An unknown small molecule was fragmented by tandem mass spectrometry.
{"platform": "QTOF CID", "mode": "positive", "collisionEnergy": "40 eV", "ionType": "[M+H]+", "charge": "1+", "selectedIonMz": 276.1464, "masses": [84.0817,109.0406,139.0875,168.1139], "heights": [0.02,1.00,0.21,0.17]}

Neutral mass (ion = [M+H]+): 276.1464 - 1.0073 = 275.1391 Da.
Against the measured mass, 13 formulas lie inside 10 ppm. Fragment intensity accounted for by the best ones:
C8H20F3N5S -0.1 ppm, 100%
C10H18FN5O3 -0.9 ppm, 100%
C11H22N3O3P -2.7 ppm, 100%
C13H17N5O2 +3.3 ppm, 100%
C12H22ClN3O2 -3.4 ppm, 100%
Equal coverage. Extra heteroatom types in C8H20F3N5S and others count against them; C13H17N5O2 stands (+3.3 ppm, RDBE 8).
Here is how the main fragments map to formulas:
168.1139 C8H14N3O+, loss of C5H4N2O
139.0875 C7H11N2O+, loss of C6H7N3O
109.0406 C5H5N2O+, loss of C8H13N3O
Observed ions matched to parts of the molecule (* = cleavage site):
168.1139 *N1CCCC(c2nc(C)no2)C1
109.0406 *C(=O)c1cn[nH]c1C
Name: 3-(3-methyl-1,2,4-oxadiazol-5-yl)-1-(5-methyl-1H-pyrazole-4-carbonyl)piperidine; Formula: C13H17N5O2; SMILES: Cc1noc(C2CCCN(C(=O)c3cn[nH]c3C)C2)n1
